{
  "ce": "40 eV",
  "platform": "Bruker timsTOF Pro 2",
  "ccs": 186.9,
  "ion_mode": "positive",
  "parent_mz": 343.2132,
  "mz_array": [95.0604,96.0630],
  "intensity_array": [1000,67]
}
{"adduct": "[M+H]+", "neutral_mass": "342.2056", "candidate_formulas": "C19H26N4O2 (+1.0 ppm), C13H32Cl2N6 (-1.8 ppm), C11H31ClN8S (-6.3 ppm); 33 CHNOPSFCl formulas within 10 ppm", "formula": "C19H26N4O2", "name": "1-[4-(methoxymethyl)benzoyl]-4-[(1-methyl-1H-pyrazol-4-yl)methyl]-1,4-diazepane", "smiles": "COCc1ccc(C(=O)N2CCCN(Cc3cnn(C)c3)CC2)cc1"}
